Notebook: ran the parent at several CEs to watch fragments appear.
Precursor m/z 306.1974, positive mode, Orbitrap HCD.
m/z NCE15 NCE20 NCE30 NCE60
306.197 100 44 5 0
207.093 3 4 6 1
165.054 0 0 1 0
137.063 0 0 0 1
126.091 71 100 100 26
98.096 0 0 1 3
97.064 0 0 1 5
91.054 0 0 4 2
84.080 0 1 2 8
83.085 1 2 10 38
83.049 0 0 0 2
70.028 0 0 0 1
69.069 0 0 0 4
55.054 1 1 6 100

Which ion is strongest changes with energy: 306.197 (C17H25FN3O+) at the low end, 55.054 (C4H7+) at the high end.
Give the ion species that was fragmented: [M+H]+. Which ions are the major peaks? 126.091 C7H12NO+, 83.085 C6H11+, 55.054 C4H7+. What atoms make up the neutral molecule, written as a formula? C17H24FN3O. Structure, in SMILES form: CC1CCN(C(=O)N2CCN(c3ccc(F)cc3)CC2)CC1.
